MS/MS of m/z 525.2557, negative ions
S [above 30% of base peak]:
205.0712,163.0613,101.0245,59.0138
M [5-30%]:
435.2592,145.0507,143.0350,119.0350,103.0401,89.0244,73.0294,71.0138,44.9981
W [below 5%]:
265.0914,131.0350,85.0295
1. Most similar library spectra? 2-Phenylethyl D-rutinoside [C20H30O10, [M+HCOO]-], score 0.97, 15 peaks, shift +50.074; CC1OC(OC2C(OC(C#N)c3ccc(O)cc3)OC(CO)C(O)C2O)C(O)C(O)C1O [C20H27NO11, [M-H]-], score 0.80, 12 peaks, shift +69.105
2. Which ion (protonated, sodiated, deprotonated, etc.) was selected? [M+HCOO]-
3. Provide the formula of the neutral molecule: C22H40O11
4. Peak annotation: 205.0712 C8H13O6-, 163.0613 C6H11O5-, 103.0401 C4H7O3-, 101.0245 C4H5O3-, 59.0138 C2H3O2-
5. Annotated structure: CC(=CCCC(C)(C)O)CCOC1OC(COC2OC(C)C(O)C(O)C2O)C(O)C(O)C1O
6. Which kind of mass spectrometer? Orbitrap ID-X
7. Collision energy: NCE 30
